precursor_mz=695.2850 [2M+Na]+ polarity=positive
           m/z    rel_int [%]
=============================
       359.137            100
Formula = C20H20N2O3
Fragments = 359.137 C20H20N2NaO3+
Instrument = Bruker timsTOF Pro 2
Collision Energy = stepped 20/40/60 eV
Ccs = 256.6
